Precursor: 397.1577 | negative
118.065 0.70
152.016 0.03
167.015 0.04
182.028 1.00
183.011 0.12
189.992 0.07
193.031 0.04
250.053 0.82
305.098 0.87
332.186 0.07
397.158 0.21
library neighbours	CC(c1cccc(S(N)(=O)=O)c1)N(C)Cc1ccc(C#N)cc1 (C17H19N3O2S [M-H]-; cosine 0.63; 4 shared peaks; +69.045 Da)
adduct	[M-H]-
candidate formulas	C15H29ClFN4O3P (0.0 ppm), C13H25F2N6O4P (+1.7 ppm), C10H23F5N8OS (+3.5 ppm), C22H26N2O3S (-3.6 ppm), C12H24F6N6S (-9.4 ppm); 123 CHNOPSFCl formulas within 10 ppm
formula	C22H26N2O3S
fragments	305.098 C15H17N2O3S-, 250.053 C12H12NO3S-, 182.028 C8H8NO2S-
neutral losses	C7H8 (toluene) to 305.098
groups	amide, sulfone, tertiary amine, benzene ring, piperidine
smiles	CC1(C(=O)Nc2ccc3c(c2)S(=O)(=O)CC3)CCN(Cc2ccccc2)CC1
instrument	Bruker timsTOF Pro 2
collision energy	60 eV
ccs	232.0
